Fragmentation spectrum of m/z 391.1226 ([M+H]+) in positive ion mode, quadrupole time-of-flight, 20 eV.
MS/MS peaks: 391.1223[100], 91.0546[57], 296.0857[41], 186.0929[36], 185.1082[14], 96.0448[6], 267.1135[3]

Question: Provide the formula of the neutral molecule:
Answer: C21H18N4O2S
Question: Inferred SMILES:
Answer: O=C(CCc1nc(-c2ccsc2)no1)N(Cc1ccccc1)c1ccncc1
